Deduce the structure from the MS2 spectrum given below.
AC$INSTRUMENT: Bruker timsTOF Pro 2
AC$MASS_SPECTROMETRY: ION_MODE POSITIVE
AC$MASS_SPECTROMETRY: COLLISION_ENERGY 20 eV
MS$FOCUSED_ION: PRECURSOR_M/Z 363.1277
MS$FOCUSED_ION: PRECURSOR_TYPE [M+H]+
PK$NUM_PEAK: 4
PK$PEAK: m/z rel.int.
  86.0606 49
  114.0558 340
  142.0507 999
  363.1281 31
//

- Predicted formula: C14H17F3N4O4
- Structure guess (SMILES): Cc1noc(C2(C(F)(F)F)CCN(C(=O)CN3CCOCC3=O)C2)n1
